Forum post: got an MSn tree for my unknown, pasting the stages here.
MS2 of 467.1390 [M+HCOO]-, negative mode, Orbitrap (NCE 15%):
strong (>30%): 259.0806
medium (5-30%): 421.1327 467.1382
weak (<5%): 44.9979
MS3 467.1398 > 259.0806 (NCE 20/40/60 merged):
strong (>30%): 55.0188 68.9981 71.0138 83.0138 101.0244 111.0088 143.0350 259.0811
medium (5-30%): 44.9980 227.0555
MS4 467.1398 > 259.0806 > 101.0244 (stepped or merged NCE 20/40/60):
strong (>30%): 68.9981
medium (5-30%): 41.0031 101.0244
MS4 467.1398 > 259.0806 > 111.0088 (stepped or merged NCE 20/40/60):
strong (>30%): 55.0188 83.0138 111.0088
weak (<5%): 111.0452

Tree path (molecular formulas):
C18H27O14- -(C7H12O7)-> C11H15O7- -(C7H10O4)-> C4H5O3-
C18H27O14- -(C7H12O7)-> C11H15O7- -(C6H12O4)-> C5H3O3-
Question: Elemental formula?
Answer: C17H26O12
Question: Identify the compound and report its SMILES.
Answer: COC(=O)C1=COC(OC2OC(CO)C(O)C(O)C2O)C2C(CO)C(O)C(O)C12
Question: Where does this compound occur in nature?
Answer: Nyctanthes arbor-tristis, Morinda coreia
